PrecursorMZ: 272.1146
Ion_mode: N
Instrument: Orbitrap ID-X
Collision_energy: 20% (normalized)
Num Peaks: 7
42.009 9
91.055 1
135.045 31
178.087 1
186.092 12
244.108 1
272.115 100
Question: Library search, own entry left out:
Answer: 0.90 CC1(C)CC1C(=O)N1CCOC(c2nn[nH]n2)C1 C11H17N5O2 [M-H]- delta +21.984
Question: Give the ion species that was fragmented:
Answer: [M-H]-
Question: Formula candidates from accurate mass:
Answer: C10H19ClF3N3 (-0.3 ppm), C9H20FNO7 (-1.8 ppm), C12H19NO6 (+2.3 ppm), C13H15N5O2 (-2.6 ppm), C10H21F2NO3S (+3.1 ppm); 9 CHNOPSFCl formulas within 5 ppm
Question: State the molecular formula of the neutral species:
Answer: C13H15N5O2
Question: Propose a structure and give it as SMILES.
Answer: Cc1ccc(C(=O)N2CCOC(c3nn[nH]n3)C2)cc1
